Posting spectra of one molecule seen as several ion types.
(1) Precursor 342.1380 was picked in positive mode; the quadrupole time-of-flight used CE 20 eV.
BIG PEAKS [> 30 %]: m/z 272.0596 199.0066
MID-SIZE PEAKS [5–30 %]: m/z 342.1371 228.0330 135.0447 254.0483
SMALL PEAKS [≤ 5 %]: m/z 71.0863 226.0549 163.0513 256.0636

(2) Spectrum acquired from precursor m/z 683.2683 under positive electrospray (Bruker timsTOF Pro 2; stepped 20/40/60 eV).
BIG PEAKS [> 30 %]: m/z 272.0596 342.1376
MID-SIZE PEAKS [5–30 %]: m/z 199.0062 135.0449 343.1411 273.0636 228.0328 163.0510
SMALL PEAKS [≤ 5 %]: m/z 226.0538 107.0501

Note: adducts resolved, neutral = 341.1307 from 342.1380 as [M+H]+, 341.1305 from 683.2683 as [2M+H]+.
formula: C16H23NO5S
fragments: from the [2M+H]+ precursor, 342.1376 C16H24NO5S+, 272.0596 C11H14NO5S+, 228.0328 C9H10NO4S+, 199.0062 C8H7O4S+, 135.0449 C8H7O2+
name: 2-[3-({3-[(2-methylbutan-2-yl)oxy]azetidin-1-yl}sulfonyl)phenyl]acetic acid
smiles: CCC(C)(C)OC1CN(S(=O)(=O)c2cccc(CC(=O)O)c2)C1
